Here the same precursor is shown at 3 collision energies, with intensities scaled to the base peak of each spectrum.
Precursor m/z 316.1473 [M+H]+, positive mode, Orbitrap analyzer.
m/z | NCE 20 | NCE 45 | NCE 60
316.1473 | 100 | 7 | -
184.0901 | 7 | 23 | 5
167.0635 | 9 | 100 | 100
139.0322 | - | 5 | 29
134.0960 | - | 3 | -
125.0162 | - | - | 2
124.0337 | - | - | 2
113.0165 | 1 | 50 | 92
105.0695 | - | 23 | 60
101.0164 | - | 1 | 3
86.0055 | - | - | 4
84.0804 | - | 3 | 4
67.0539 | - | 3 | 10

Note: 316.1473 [C17H22N3OS+] is the top peak at low CE, replaced by 167.0635 [C8H11N2S+] once the energy is high.
Peak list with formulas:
184.0901 C8H14N3S+, 167.0635 C8H11N2S+, 139.0322 C6H7N2S+, 113.0165 C4H5N2S+, 105.0695 C8H9+
Based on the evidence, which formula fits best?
C17H21N3OS
Putative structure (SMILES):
Cc1cccc(CC(=O)NCC2CCCN2c2nccs2)c1
